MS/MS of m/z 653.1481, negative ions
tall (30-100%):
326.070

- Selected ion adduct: [2M-H]-
- Suggest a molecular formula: C14H17NO6S
- Instrument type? Bruker timsTOF Pro 2
- Energy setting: 20 eV
- CCS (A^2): 228.9
